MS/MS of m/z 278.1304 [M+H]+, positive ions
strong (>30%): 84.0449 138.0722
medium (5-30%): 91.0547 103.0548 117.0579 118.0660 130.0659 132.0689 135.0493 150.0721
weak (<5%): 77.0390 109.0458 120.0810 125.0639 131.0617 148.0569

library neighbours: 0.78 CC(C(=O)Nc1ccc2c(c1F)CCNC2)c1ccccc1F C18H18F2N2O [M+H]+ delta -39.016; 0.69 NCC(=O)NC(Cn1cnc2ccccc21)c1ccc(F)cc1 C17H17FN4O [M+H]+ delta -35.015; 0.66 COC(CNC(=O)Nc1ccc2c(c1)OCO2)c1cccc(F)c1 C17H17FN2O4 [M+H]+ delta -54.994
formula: C14H16FN3O2
rdbe: 8
smiles: O=C1CCC(C(=O)Nc2ccc3c(c2F)CCNC3)N1
name: N-(5-fluoro-1,2,3,4-tetrahydroisoquinolin-6-yl)-5-oxopyrrolidine-2-carboxamide
instrument: Bruker timsTOF Pro 2
collision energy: 60 eV
ccs: 157.7
